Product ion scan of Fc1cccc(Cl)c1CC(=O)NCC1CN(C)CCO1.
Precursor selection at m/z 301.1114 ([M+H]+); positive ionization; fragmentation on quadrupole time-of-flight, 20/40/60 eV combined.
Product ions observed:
Ion m/z & height & ion \\
86.0964 & 8 & C5H12N+ \\
88.0758 & 9 & C4H10NO+ \\
107.0293 & 6 & C7H4F+ \\
114.0917 & 75 & C6H12NO+ \\
131.1183 & 17 & C6H15N2O+ \\
143.0064 & 73 & C7H5ClF+ \\
301.1119 & 100 & C14H19ClFN2O2+ \\
CCS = 168.9
